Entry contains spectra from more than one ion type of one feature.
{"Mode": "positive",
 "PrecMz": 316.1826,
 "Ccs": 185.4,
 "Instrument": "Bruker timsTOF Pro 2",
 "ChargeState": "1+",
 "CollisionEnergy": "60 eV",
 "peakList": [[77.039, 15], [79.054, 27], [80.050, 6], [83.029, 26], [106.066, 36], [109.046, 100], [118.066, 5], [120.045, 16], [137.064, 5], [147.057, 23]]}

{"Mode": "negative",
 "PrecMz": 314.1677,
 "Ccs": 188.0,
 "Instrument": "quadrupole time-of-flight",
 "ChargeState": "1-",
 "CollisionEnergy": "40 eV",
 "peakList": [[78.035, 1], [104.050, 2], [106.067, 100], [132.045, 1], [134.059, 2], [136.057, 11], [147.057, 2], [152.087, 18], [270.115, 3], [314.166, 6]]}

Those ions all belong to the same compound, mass 315.1753 from 316.1826 as [M+H]+; 315.1750 from 314.1677 as [M-H]-.
FORMULA: C18H22FN3O
FRAGMENTS: from the [M+H]+ precursor, 147.057 C8H7N2O+; 120.045 C7H6NO+; 109.046 C7H6F+; 80.050 C5H6N+; 77.039 C6H5+
SMILES: CN(C)Cc1ccc(CNC(=O)c2[nH]ccc2C2CC2)cc1F
